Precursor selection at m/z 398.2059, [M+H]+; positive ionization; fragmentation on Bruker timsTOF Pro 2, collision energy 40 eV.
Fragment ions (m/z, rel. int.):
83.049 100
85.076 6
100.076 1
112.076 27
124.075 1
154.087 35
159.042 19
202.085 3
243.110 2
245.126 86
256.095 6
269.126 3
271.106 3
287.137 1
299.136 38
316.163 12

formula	C20H26F3N3O2
name	2-methyl-N-[3-oxo-3-(4-{[4-(trifluoromethyl)phenyl]methyl}piperazin-1-yl)propyl]cyclopropane-1-carboxamide
smiles	CC1CC1C(=O)NCCC(=O)N1CCN(Cc2ccc(C(F)(F)F)cc2)CC1
